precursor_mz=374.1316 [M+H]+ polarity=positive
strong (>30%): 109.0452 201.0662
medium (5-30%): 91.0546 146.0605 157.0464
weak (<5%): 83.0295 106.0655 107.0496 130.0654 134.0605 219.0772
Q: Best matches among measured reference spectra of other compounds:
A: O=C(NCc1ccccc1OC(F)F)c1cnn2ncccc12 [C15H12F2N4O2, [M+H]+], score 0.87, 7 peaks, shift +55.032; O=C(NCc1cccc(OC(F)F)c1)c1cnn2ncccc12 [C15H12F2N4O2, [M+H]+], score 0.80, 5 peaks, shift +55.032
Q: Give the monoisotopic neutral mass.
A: 373.1238
Q: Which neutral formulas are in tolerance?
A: C12H22F6NO3P (+0.5 ppm), C12H23ClF2N5O2P (-0.7 ppm), C19H17F2N3O3 (+1.4 ppm), C16H18F3N3O4 (-1.7 ppm), C13H28ClN3O3S2 (-4.7 ppm); 102 CHNOPSFCl formulas within 10 ppm
Q: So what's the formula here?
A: C19H17F2N3O3
Q: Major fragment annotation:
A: 201.0662 C11H9N2O2+; 157.0464 C8H7F2O+; 109.0452 C7H6F+
Q: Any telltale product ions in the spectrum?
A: 91.0546 = benzyl/tropylium
Q: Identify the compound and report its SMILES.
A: Cc1ccc(-n2[nH]c(C(=O)NCc3ccccc3OC(F)F)cc2=O)cc1
Q: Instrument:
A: Bruker timsTOF Pro 2
Q: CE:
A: 40 eV
Q: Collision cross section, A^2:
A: 190.6
